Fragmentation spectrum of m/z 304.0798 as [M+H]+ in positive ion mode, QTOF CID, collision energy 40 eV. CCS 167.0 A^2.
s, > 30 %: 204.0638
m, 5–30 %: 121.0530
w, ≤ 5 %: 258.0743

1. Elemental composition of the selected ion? C13H13F3NO4+
2. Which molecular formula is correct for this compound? C13H12F3NO4
3. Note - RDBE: 7
4. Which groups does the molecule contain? carboxylic acid, lactam, benzene ring, trifluoromethyl
5. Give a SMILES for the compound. O=C(O)C1CC(=O)N(c2ccc(OCC(F)(F)F)cc2)C1
